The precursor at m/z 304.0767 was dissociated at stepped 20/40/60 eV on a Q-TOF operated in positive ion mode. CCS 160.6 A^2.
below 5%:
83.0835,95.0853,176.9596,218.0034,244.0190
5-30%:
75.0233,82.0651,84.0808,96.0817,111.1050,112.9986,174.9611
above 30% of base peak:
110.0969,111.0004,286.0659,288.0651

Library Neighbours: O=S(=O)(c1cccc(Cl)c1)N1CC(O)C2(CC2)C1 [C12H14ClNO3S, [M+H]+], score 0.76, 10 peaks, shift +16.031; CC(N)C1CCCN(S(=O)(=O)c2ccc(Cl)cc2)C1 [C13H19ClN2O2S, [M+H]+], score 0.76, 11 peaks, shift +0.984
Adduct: [M+H]+
Neutral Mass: 303.0696
Formula: C13H18ClNO3S
Smiles: CC(O)C1CCCCN1S(=O)(=O)c1cccc(Cl)c1
